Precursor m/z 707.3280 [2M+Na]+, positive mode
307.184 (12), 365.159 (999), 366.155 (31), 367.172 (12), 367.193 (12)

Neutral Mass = 342.1692
Formula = C18H22N4O3
Instrument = Bruker timsTOF Pro 2
Collision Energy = 20 eV
Ccs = 250.5
